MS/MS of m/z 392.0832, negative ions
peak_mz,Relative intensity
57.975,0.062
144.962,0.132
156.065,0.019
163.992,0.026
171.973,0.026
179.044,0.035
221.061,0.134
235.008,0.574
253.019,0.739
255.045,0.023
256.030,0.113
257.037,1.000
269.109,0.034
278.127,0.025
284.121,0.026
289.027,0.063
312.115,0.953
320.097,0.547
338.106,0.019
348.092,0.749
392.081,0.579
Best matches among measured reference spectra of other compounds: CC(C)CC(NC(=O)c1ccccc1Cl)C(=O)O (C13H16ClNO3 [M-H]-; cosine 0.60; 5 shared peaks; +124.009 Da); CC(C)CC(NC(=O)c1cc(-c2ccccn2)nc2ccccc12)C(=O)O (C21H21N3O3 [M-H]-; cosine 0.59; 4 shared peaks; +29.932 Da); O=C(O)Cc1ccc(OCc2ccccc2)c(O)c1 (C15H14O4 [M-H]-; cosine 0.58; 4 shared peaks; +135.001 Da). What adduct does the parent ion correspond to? [M-H]-. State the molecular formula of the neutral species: C18H20ClN3O3S. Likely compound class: Amino acids, peptides, and analogues. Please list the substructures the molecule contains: carboxylic acid, amide, thioether, benzene ring, pyrimidine, aryl chloride. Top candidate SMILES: CC(C)CC(NC(=O)c1nc(SCc2ccccc2)ncc1Cl)C(=O)O. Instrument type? Orbitrap ID-X. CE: NCE 15.
